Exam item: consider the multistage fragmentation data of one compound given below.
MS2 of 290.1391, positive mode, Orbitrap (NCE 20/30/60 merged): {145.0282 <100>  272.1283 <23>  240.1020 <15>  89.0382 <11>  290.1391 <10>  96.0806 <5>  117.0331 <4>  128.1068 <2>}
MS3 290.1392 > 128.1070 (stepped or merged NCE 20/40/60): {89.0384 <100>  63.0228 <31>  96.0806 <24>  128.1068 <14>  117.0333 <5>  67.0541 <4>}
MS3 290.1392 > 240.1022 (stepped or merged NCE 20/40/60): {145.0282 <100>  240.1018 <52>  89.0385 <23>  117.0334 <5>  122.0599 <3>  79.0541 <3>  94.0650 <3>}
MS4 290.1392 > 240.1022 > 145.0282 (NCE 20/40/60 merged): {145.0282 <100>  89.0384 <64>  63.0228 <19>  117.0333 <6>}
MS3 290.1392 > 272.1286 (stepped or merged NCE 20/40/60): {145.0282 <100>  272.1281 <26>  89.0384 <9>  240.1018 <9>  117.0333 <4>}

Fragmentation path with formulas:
C16H20NO4+ -(C9H6O3)-> C7H14NO+
C16H20NO4+ -(CH6O2)-> C15H14NO2+ -(C6H9N)-> C9H5O2+
C16H20NO4+ -(H2O)-> C16H18NO3+
Selected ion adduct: [M+H]+
Composition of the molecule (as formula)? C16H19NO4
Proposed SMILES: COCC1(O)CCN(C(=O)c2coc3ccccc23)CC1
